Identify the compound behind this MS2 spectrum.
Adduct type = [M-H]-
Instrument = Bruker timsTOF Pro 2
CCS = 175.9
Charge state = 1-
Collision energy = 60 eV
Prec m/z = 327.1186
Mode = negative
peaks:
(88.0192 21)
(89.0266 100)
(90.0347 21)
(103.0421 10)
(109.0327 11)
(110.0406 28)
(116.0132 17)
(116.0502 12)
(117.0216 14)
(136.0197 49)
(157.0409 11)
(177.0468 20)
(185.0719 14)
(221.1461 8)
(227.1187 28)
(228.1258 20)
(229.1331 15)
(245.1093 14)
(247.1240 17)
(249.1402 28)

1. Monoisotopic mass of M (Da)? 328.1257
2. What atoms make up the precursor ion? C15H20FN2O3S-
3. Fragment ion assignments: 249.1402 C14H18FN2O-, 227.1187 C14H15N2O-, 110.0406 C6H5FN-
4. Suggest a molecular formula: C15H21FN2O3S
5. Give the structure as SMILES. CC1CCCN(C(=O)c2ccc(F)c(NS(C)(=O)=O)c2)CC1
